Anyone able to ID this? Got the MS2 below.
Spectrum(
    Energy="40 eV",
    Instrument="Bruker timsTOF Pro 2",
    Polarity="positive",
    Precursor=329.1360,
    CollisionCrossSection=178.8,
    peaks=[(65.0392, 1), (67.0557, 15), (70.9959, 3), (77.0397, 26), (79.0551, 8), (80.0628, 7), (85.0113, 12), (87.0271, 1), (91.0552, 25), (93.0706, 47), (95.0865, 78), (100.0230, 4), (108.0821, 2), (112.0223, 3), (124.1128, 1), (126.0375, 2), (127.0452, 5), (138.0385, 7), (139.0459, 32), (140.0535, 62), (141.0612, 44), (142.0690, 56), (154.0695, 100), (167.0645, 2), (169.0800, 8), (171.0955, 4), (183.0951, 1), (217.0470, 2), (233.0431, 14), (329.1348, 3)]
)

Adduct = [M+H]+
Neutral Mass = 328.1279
Precursor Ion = C15H25N2O2S2+
Fragments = 154.0695 C8H12NS+; 142.0690 C7H12NS+; 140.0535 C7H10NS+; 95.0865 C7H11+; 93.0706 C7H9+
Formula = C15H24N2O2S2
Rdbe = 5
Groups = sulfonamide, thiazole
Smiles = CC(C)c1nc(CCNS(=O)(=O)CC2CC3(CC3)C2)cs1
